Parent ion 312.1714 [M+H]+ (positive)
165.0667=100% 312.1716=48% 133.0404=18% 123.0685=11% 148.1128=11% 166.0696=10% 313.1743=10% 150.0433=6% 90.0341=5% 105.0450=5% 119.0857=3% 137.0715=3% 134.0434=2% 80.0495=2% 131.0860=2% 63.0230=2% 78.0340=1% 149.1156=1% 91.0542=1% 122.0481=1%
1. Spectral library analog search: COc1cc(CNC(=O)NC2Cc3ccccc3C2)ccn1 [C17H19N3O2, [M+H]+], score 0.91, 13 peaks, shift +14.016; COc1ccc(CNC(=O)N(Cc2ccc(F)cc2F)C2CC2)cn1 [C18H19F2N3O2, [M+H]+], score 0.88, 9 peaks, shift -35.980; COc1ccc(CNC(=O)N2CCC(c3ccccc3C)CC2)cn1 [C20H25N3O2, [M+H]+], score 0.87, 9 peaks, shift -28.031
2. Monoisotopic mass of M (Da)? 311.1634
3. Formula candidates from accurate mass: C11H21N9S (+0.2 ppm), C9H23FN7O2P (+2.0 ppm), C18H21N3O2 (+2.4 ppm), C11H18FN9O (+7.4 ppm); 24 CHNOPSFCl formulas within 10 ppm
4. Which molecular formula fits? C18H21N3O2
5. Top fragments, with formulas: 165.0667 C8H9N2O2+, 150.0433 C7H6N2O2+, 148.1128 C10H14N+, 133.0404 C7H5N2O+, 123.0685 C7H9NO+, 119.0857 C9H11+, 105.0450 C6H5N2+, 90.0341 C6H4N+
6. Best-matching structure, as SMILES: C(=O)(NCc1ccnc(OC)c1)N1CCc2cc(C)ccc2C1
7. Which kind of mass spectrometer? Bruker timsTOF Pro 2
8. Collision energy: 20/40/60 eV combined
9. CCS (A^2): 177.5
